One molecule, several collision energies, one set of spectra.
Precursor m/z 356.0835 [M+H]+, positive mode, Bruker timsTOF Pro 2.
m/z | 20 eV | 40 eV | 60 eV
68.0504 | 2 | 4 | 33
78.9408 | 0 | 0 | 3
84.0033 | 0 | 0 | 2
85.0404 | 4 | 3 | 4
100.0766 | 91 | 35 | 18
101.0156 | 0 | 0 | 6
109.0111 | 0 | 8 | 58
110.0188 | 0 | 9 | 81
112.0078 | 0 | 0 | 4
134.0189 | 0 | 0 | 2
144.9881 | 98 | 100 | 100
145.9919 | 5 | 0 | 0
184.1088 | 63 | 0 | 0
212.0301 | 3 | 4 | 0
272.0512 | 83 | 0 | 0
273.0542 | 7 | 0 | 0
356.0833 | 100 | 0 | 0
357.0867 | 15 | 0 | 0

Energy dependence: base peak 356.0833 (C15H19ClN3O3S+) at low CE -> 144.9881 (C6H6ClS+) at high CE.
Formula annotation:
C15H18ClN3O3S
Give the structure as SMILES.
COC1CC(c2nnc(C)o2)N(C(=O)C(C)c2ccc(Cl)s2)C1
